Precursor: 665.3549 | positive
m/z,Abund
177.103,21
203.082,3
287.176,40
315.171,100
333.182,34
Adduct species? [2M+H]+
Determine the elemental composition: C18H24N2O4
Exercise: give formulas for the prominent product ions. 333.182 C18H25N2O4+; 315.171 C18H23N2O3+; 287.176 C17H23N2O2+; 177.103 C10H13N2O+
What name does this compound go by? 2,2-diethyl-3-{[4-(2-oxopyrrolidin-1-yl)phenyl]carbamoyl}propanoic acid
Suggested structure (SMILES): CCC(CC)(CC(=O)Nc1ccc(N2CCCC2=O)cc1)C(=O)O
MS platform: Bruker timsTOF Pro 2
Which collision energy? 40 eV
Collision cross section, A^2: 253.9
